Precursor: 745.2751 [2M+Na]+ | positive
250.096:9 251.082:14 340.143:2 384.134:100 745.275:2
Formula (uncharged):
C21H19N3O3
Parent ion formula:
C42H38N6NaO6+
Structural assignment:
O=C(NC(C(=O)O)c1ccccc1)c1nn(-c2ccccc2)c2c1CCC2
Instrument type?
Bruker timsTOF Pro 2
Energy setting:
stepped 20/40/60 eV
CCS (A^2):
271.3
